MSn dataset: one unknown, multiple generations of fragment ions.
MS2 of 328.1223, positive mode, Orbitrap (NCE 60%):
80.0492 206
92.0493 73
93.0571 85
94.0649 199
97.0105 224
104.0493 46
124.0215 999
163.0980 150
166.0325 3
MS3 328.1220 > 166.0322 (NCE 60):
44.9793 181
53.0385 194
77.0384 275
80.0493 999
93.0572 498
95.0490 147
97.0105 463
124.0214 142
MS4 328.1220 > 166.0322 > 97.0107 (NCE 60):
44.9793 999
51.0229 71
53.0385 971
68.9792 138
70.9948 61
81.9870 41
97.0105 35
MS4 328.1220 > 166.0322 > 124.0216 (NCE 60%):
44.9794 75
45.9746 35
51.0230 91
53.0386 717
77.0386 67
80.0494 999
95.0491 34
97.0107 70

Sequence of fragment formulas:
C16H18N5OS+ -(C8H10N4)-> C8H8NOS+ -(C2H2O)-> C6H6NS+
Which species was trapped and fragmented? [M+H]+. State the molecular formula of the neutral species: C16H17N5OS. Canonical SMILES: CC(C)c1nnc2ccc(SCC(=O)Nc3ccccc3)nn12.
